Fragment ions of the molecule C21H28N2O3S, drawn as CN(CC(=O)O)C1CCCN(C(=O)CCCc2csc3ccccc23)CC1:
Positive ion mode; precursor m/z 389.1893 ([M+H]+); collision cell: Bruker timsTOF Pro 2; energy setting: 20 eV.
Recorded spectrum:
98.097 | 28
203.053 | 13
300.143 | 100
389.190 | 75
